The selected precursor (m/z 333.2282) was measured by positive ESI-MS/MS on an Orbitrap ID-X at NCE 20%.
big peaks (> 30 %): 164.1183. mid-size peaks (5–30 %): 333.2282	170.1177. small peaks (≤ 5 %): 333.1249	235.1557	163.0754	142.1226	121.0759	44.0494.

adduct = [M+H]+
neutral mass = 332.2212
formula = C18H28N4O2
rdbe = 7
smiles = N1(C(=O)C(C)NC(=O)CC(C)(C)C)CCN(c2ccccn2)CC1
name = 3,3-DIMETHYL-N-{1-OXO-1-[4-(PYRIDIN-2-YL)PIPERAZIN-1-YL]PROPAN-2-YL}BUTANAMIDE
